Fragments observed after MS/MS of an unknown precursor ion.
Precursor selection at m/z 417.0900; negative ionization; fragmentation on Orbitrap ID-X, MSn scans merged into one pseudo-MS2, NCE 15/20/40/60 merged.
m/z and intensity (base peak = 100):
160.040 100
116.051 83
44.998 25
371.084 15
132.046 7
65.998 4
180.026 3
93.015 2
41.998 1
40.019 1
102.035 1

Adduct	[M+HCOO]-
Neutral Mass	372.0922
Precursor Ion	C20H15F2N2O6-
Fragments	160.040 C9H6NO2-; 116.051 C8H6N-; 44.998 CHO2-
Formula	C19H14F2N2O4
Rdbe	13
Groups	ester, amide, benzene ring, aryl fluoride
Smiles	O=C(CNC(=O)c1ccccc1)OCc1cc(-c2ccc(F)cc2F)on1
